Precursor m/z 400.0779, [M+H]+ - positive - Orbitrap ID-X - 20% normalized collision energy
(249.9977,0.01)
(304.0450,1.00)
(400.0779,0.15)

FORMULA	C18H18BrN5O
FRAGMENTS	304.0450 C14H15BrN3+
SMILES	Brc1ccc2nc(N3CCC(COc4cnccn4)CC3)ncc2c1
